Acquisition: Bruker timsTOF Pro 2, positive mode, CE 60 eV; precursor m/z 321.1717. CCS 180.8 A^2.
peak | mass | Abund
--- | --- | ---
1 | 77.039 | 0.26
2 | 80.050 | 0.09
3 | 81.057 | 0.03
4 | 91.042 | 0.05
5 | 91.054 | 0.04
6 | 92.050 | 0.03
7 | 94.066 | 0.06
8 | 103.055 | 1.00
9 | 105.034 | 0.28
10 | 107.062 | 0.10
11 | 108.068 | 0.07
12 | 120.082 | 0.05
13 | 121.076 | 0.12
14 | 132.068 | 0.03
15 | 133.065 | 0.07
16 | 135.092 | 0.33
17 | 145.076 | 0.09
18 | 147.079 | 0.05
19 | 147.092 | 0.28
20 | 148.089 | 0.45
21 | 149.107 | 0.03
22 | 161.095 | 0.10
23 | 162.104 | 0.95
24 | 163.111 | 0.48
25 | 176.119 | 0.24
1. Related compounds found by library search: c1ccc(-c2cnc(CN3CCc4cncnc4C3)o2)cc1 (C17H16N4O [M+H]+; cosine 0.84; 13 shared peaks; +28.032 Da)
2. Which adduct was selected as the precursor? [M+H]+
3. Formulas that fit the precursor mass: C16H21FN4O2 (-1.3 ppm), C19H20N4O (+2.2 ppm), C18H25ClN2O (-3.5 ppm), C11H24N6O3S (+4.3 ppm), C16H24N4OS (-8.3 ppm); 30 CHNOPSFCl formulas within 10 ppm
4. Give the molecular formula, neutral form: C19H20N4O
5. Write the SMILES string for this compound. CCc1ncc2c(n1)CN(Cc1ncc(-c3ccccc3)o1)CC2
